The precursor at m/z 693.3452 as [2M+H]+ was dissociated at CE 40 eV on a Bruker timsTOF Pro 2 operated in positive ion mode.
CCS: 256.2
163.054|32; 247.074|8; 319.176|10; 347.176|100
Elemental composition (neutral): C14H26N4O4S. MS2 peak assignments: 163.054 C5H11N2O2S+. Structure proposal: CN1CCN(S(=O)(=O)N2CCN(C(C(=O)O)C3CC3)CC2)CC1. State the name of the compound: 2-cyclopropyl-2-{4-[(4-methylpiperazin-1-yl)sulfonyl]piperazin-1-yl}acetic acid.
